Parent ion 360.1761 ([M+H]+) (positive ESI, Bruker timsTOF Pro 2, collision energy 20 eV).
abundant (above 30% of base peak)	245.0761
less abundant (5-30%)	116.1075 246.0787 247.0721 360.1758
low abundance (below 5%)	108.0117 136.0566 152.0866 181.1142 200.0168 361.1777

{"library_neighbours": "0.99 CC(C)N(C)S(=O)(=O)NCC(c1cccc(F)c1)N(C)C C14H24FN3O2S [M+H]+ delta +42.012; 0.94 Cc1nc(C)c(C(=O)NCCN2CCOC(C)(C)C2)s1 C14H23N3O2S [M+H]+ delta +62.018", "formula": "C16H26FN3O3S", "precursor_ion": "C16H27FN3O3S+", "smiles": "CC1CN(S(=O)(=O)NCC(c2cccc(F)c2)N(C)C)CC(C)O1"}
